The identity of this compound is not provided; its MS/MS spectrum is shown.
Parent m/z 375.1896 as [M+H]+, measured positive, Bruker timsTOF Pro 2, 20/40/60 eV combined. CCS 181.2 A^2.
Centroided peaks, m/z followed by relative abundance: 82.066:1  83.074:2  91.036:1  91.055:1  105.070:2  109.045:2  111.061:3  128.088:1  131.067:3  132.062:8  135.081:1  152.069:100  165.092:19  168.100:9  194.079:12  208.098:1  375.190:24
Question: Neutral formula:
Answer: C18H25F3N2O3
Question: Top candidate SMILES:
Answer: COc1ccc(CCNC(=O)N2CCC(C(F)(F)F)C2(C)C)c(OC)c1
